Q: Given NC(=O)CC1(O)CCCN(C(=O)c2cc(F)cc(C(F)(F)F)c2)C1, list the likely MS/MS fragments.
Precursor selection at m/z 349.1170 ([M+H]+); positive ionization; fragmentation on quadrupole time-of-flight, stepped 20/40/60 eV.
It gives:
163.017 (rel. 43) C7H3F4+ | 191.012 (rel. 100) | 286.085 (rel. 17) C14H12F4NO+ | 314.081 (rel. 26) C15H12F4NO2+ | 331.107 (rel. 26) C15H15F4N2O2+ | 349.117 (rel. 13) C15H17F4N2O3+
